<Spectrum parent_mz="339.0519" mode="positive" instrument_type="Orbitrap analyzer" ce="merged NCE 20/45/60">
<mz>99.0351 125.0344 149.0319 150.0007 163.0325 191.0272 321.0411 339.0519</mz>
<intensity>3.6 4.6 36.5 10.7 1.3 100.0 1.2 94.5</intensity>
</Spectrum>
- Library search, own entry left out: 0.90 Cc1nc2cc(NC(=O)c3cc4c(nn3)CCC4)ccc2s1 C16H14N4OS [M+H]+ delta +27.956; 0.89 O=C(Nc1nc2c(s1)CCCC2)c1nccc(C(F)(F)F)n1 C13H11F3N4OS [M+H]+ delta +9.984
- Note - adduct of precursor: [M+H]+
- Give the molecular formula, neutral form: C14H9F3N4OS
- Any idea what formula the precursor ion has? C14H10F3N4OS+
- Proposed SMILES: Cc1nc2cc(NC(=O)c3nccc(C(F)(F)F)n3)ccc2s1
- Best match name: N-(2-methyl-1,3-benzothiazol-5-yl)-4-(trifluoromethyl)pyrimidine-2-carboxamide
